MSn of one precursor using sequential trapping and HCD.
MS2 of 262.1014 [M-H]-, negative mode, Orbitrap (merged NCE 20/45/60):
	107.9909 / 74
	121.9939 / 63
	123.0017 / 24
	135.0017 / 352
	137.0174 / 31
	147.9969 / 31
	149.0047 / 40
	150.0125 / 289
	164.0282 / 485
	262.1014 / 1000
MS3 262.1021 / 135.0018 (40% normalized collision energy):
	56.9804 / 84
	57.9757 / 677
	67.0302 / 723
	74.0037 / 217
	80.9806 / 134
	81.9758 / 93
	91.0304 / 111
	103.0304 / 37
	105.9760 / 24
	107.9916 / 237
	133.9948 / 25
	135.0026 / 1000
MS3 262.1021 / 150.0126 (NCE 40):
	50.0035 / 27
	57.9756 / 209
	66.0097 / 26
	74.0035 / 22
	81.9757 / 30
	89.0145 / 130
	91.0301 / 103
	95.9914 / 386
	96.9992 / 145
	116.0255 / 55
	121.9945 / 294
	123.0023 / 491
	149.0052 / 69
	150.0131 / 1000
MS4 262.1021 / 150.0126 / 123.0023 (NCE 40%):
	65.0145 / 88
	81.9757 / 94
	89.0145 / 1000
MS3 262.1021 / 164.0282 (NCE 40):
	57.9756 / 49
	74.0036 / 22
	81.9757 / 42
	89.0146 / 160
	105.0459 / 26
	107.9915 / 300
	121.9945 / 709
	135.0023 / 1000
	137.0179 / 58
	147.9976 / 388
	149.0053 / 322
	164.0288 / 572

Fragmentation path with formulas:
C13H16N3OS-, minus C7H13NO gives C6H3N2S-
C13H16N3OS-, minus C7H12O gives C6H4N3S-, minus CHN gives C5H3N2S-
C13H16N3OS-, minus C6H10O gives C7H6N3S-
formula	C13H17N3OS
smiles	OC1(CNc2ncnc3sccc23)CCCCC1
